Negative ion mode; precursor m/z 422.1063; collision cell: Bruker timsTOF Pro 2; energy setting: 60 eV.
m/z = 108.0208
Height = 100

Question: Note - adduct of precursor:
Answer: [M-H]-
Question: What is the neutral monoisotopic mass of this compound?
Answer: 423.1132
Question: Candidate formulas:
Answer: C18H22ClN5O3S (+0.9 ppm), C10H17F4N7O7 (+2.4 ppm), C17H21ClF3N3O4 (-8.7 ppm), C13H27Cl2N3O8 (-9.3 ppm); 207 CHNOPSFCl formulas within 10 ppm
Question: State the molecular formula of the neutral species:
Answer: C18H22ClN5O3S
Question: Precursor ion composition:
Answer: C18H21ClN5O3S-
Question: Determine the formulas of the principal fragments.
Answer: 108.0208 C4H2N3O-
Question: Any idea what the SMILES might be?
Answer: C1CN(C(=O)Nc2ccnn2C2CCS(=O)(=O)C2)CCN1c1cccc(Cl)c1
Question: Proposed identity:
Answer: 4-(3-chlorophenyl)-N-[1-(1,1-dioxo-1lambda6-thiolan-3-yl)-1H-pyrazol-5-yl]piperazine-1-carboxamide
